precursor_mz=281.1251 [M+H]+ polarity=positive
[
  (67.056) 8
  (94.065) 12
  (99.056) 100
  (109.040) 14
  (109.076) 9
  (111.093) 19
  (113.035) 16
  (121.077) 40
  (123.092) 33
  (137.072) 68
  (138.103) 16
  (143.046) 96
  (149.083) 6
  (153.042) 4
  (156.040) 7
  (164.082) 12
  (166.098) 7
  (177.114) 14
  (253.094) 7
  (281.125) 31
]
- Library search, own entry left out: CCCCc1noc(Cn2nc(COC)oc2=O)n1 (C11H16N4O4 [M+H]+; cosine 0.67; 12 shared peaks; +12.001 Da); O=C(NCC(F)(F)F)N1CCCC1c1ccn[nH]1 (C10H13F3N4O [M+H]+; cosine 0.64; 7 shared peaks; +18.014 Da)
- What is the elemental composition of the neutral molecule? C12H16N4O4
- Substructures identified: methoxy
- Please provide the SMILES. COCc1nn(Cc2nc(C3CCCC3)no2)c(=O)o1
- Instrument: Bruker timsTOF Pro 2
- Collision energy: 20 eV
- CCS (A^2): 164.8
